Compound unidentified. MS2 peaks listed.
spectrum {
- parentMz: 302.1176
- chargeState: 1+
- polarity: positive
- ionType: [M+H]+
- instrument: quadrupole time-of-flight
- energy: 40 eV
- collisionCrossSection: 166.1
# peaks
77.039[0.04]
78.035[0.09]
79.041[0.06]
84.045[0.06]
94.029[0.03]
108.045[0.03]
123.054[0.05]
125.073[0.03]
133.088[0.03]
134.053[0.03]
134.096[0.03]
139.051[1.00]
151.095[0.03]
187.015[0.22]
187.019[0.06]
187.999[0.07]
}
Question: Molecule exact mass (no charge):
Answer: 301.1096
Question: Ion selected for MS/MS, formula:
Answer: C12H20N3O4S+
Question: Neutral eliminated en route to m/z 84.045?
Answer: C8H14N2O3S
Question: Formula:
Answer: C12H19N3O4S
Question: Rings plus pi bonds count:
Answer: 5
Question: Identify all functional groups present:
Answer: amide, alcohol, sulfonamide
Question: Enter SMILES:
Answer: Cn1cc(S(=O)(=O)N(CCO)C2CCC2)cc1C(N)=O
